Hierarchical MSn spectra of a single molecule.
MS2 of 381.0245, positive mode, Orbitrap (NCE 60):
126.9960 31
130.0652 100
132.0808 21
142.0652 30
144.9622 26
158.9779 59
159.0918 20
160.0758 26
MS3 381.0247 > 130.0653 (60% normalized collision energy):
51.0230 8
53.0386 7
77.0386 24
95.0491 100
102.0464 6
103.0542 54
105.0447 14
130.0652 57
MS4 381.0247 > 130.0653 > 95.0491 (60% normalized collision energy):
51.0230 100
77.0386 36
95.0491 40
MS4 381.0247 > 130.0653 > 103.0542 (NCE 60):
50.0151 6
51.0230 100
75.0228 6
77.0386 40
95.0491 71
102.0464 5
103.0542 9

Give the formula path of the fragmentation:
C15H14ClN4O2S2+ -(C6H6ClN3O2S2)-> C9H8N+ -(CHN)-> C8H7+
1. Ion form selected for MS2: [M+H]+
2. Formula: C15H13ClN4O2S2
3. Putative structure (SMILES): c12ccccc1n(S(=O)(=O)c1c(Cl)nc3sccn13)cc2CCN
